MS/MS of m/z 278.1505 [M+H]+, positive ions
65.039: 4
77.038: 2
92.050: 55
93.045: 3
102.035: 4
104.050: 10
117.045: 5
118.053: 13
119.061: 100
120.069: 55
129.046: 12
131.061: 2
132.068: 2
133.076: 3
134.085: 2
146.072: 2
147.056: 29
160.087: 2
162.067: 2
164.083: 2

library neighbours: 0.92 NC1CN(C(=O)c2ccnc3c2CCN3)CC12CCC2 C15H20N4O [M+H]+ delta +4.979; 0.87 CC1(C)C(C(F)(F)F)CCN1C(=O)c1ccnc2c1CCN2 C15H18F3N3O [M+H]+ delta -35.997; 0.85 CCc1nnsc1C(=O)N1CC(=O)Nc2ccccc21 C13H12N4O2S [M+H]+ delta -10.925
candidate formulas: C11H20FN3O4 (-2.0 ppm), C14H19N3O3 (+2.1 ppm), C8H20N7O2P (+5.8 ppm), C12H16FN7 (-6.8 ppm), C14H19F4N (-7.7 ppm); 11 CHNOPSFCl formulas within 10 ppm
formula: C14H19N3O3
precursor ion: C14H20N3O3+
fragments: 147.056 C8H7N2O+, 129.046 C8H5N2+, 120.069 C7H8N2+, 119.061 C7H7N2+, 118.053 C7H6N2+, 117.045 C7H5N2+, 104.050 C7H6N+, 92.050 C6H6N+
smiles: c1cnc2c(c1C(=O)NC(CC(C)C)C(=O)O)CCN2
instrument: Bruker timsTOF Pro 2
collision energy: 60 eV
ccs: 172.1
